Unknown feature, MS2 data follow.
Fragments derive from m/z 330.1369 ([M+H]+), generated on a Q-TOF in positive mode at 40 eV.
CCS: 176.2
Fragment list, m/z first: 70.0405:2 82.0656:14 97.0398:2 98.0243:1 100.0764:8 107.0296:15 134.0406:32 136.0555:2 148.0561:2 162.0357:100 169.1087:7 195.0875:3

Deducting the [M+H]+ adduct from the precursor gives 330.1369 - 1.0073 = 329.1296 Da.
Of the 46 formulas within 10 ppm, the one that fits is C16H16FN5O2 (+2.5 ppm, RDBE 11).
Reading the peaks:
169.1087 C7H13N4O+, loss of C9H4FNO
162.0357 C9H5FNO+, loss of C7H12N4O
134.0406 C8H5FN+, loss of C8H12N4O2
100.0764 C5H10NO+, loss of C11H7FN4O
82.0656 C5H8N+, loss of C11H9FN4O2
Which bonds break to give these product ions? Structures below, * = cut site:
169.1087 *N1CCC(O)(Cn2ccnn2)C1
162.0357 *C(=O)c1cc2c(F)cccc2[nH]1
134.0406 *c1cc2c(F)cccc2[nH]1
100.0764 *CC1(O)CCN(*)C1
Output: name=1-(4-fluoro-1H-indole-2-carbonyl)-3-[(1H-1,2,3-triazol-1-yl)methyl]pyrrolidin-3-ol; formula=C16H16FN5O2; smiles=O=C(c1cc2c(F)cccc2[nH]1)N1CCC(O)(Cn2ccnn2)C1
